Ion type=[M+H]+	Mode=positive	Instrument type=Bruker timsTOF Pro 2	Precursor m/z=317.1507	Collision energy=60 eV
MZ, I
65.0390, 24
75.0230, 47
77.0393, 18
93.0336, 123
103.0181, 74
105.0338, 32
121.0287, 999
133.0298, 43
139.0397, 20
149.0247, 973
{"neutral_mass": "316.1423", "candidate_formulas": "C17H20N2O4 (+3.5 ppm), C14H21F5O2 (-8.7 ppm), C22H20O2 (-9.2 ppm); 46 CHNOPSFCl formulas within 10 ppm", "formula": "C17H20N2O4", "smiles": "O=C(O)c1cccc(C(=O)N2CCC(NC(=O)C3CC3)CC2)c1"}
